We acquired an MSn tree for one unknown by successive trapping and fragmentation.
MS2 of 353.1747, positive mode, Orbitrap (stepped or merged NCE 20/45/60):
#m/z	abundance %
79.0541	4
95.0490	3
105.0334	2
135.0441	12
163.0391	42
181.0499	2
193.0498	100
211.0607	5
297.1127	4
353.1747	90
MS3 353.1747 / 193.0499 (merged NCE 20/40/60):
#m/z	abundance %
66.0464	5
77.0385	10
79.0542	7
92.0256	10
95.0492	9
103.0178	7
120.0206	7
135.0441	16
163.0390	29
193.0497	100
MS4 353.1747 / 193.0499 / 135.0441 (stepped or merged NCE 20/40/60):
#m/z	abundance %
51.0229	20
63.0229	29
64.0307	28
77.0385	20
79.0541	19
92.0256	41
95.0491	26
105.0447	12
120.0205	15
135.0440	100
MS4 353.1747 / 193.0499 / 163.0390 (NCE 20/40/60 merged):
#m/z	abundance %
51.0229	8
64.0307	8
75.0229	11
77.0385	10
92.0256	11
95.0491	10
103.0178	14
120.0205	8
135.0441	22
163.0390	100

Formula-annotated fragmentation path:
C22H25O4+, minus C12H16 gives C10H9O4+, minus C2H2O2 gives C8H7O2+
C22H25O4+, minus C12H16 gives C10H9O4+, minus CH2O gives C9H7O3+
{"adduct": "[M+H]+", "formula": "C22H24O4", "class": "Flavonoids / Flavans", "name": "candidone", "smiles": "c1cccc(C2CC(=O)c3c(OC)cc(OC)c(CC=C(C)C)c3O2)c1", "main_family": "Fabaceae"}
